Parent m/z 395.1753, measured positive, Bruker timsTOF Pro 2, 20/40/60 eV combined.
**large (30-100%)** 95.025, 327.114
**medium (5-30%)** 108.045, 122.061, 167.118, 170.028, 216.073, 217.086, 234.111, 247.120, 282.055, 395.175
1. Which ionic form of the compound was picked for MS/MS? [M+H]+
2. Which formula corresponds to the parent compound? C18H26N4O4S
3. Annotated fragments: 327.114 C13H19N4O4S+, 282.055 C11H12N3O4S+, 167.118 C9H15N2O+, 122.061 C7H8NO+, 95.025 C4H3N2O+
4. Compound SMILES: C1(n2nccc2C(=O)N2CC3(C2)C(C(=O)N(C)C)CCS3(=O)=O)CCCC1
